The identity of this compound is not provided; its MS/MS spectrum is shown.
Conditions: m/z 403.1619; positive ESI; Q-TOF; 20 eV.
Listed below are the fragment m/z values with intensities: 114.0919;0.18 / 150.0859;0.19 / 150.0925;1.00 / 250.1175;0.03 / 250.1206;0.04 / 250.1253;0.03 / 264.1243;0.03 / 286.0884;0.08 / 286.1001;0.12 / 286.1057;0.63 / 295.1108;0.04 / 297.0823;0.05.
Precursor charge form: [M+H]+
The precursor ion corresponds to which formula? C22H22F3N2O2+
Give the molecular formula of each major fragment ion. 286.1057 C14H15F3NO2+; 286.0884 C19H12NO2+; 250.1253 C14H17FNO2+; 250.1206 C17H16NO+
MolecularFormula: C22H21F3N2O2
Structure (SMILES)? FC(F)(F)C1CC1C(=O)NCC(c1ccc(OC)cc1)c1c[nH]c2ccccc12
